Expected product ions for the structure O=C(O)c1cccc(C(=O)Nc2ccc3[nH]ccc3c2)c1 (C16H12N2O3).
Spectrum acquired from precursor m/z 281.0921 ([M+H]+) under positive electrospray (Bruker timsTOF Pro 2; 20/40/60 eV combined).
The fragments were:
{93.034, 3} "C6H5O+"; {116.050, 3} "C8H6N+"; {121.029, 36} "C7H5O2+"; {131.061, 4} "C8H7N2+";
{134.061, 9}; {149.025, 74} "C8H5O3+"; {263.082, 11} "C16H11N2O2+"; {281.093, 100} "C16H13N2O3+"
Ion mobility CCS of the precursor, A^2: 168.1
